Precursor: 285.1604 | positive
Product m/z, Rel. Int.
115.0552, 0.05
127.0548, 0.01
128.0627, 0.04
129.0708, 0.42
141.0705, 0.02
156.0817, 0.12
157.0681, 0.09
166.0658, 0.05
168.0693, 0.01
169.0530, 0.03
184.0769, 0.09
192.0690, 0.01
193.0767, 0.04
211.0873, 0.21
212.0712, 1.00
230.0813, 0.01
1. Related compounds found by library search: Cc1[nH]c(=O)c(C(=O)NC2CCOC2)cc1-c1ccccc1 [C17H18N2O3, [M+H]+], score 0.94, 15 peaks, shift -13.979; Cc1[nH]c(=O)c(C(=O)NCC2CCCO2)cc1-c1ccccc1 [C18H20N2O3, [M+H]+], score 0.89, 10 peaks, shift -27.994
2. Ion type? [M+H]+
3. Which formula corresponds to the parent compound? C17H20N2O2
4. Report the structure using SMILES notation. c1(-c2ccccc2)cc(C(=O)NC(C)CC)c(=O)[nH]c1C
5. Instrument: Bruker timsTOF Pro 2
6. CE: 40 eV
7. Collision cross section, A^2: 172.1
